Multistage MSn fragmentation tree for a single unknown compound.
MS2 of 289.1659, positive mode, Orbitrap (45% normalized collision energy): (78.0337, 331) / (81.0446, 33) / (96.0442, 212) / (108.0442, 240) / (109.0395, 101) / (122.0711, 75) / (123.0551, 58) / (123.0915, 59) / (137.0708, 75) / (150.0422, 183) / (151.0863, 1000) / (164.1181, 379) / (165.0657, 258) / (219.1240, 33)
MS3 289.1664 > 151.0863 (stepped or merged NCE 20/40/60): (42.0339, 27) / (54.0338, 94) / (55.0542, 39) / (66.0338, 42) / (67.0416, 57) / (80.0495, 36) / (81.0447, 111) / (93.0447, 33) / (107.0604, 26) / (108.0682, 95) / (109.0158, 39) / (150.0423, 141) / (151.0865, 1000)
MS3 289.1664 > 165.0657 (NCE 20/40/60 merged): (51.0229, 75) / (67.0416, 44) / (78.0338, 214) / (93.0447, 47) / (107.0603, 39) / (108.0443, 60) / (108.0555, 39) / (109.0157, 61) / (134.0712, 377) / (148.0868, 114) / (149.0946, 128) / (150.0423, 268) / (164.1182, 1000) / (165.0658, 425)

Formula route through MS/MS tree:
C15H21N4O2+ -(C7H10N2O)-> C8H11N2O+
C15H21N4O2+ -(C7H12N2)-> C8H9N2O2+
Precursor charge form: [M+H]+. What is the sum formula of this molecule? C15H20N4O2. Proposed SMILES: CC(C)c1cc(C(=O)N(C)c2ncccc2OC)n(C)n1.
